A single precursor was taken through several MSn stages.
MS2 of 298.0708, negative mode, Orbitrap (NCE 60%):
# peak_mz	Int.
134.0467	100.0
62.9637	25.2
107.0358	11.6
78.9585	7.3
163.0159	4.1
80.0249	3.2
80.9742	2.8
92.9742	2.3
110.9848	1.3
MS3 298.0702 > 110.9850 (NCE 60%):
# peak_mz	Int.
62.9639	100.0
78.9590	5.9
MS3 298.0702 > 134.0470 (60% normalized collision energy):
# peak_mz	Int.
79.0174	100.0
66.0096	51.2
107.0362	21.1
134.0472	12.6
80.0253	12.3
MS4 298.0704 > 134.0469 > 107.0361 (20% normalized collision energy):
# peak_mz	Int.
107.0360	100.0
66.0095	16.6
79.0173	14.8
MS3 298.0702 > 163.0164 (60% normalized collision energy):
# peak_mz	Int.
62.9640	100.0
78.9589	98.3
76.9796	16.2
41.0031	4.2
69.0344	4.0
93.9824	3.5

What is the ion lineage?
C10H13N5O4P- -(C9H9N5)-> CH4O4P-
C10H13N5O4P- -(C5H9O4P)-> C5H4N5- -(CHN)-> C4H3N4-
C10H13N5O4P- -(C5H5N5)-> C5H8O4P-
1. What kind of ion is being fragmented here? [M-H]-
2. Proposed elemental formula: C10H14N5O4P
3. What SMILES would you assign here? Nc1ncc2ncn(CC3(OCP(=O)(O)O)CC3)c2n1
4. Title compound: Besifovir
